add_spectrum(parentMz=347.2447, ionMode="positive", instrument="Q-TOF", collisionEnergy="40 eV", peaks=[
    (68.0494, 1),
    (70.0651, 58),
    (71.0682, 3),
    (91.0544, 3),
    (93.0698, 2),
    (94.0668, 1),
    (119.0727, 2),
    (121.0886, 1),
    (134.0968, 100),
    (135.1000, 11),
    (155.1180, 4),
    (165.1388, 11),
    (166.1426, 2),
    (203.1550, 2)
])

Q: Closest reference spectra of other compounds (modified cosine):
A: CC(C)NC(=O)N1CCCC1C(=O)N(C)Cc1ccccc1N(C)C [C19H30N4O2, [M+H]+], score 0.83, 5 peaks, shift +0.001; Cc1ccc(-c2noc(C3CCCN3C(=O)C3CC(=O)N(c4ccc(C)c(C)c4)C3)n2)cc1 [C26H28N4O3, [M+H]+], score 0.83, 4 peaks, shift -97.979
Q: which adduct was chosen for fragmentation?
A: [M+H]+
Q: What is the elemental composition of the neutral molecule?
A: C19H30N4O2
Q: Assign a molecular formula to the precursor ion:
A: C19H31N4O2+
Q: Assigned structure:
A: CC(C)NC(=O)N1CCCC1C(=O)N(C)Cc1cccc(N(C)C)c1
